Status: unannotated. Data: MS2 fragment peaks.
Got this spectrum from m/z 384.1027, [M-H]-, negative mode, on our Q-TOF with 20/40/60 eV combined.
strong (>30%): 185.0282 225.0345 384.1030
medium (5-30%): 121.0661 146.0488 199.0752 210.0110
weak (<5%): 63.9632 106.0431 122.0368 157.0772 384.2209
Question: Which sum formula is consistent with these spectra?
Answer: C19H19N3O4S
Question: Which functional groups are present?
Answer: methoxy, aniline nitrogen, sulfonamide, benzene ring
Question: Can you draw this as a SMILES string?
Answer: COc1ccc(S(=O)(=O)Nc2nnc(-c3ccc4c(c3)CCC4)o2)c(C)c1
